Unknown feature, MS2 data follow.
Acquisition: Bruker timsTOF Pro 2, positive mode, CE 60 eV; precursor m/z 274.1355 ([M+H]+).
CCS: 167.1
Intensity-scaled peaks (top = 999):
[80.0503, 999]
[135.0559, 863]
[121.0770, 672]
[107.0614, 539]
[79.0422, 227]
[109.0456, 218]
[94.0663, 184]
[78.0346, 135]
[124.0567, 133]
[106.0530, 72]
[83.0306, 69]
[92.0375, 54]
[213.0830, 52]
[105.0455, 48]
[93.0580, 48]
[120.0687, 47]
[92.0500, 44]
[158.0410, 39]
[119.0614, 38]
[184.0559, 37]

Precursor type [M+H]+; M(neutral) = 274.1355 - 1.0073 = 273.1282 Da.
Formula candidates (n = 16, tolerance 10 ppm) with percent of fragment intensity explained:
C15H16FN3O +1.8 ppm, 98%
C12H17F2N3O2 -2.4 ppm, 98%
C10H19N5O2S +8.3 ppm, 94%
On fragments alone C15H16FN3O and C12H17F2N3O2 are a draw. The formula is C15H16FN3O (+1.8 ppm, RDBE 9).
Main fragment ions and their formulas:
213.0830 C13H10FN2+, loss of C2H7NO
135.0559 C7H7N2O+, loss of C8H10FN
124.0567 C7H7FN+, loss of C8H10N2O
109.0456 C7H6F+, loss of C8H11N3O; fluorobenzyl
106.0530 C6H6N2+, loss of C9H11FNO
Explained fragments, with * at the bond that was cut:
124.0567 *Nc1cc(F)ccc1C
109.0456 *c1cc(F)ccc1C
The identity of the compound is N(C(=O)c1ccc(N(C)C)nc1)c1cc(F)ccc1C, formula C15H16FN3O.
